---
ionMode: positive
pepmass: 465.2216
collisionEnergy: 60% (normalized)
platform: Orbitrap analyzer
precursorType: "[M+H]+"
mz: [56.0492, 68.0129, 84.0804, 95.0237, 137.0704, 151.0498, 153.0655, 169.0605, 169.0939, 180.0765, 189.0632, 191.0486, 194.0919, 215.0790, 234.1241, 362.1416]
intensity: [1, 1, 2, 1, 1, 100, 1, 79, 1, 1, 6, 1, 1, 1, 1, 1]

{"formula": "C22H27F3N6O2", "groups": "amide; tertiary amine; pyridine; piperidine; piperazine; pyrazole; trifluoromethyl", "smiles": "O=C(c1cc2n(n1)CCCO2)N1CCC(N2CCN(c3ccc(C(F)(F)F)cn3)CC2)CC1"}
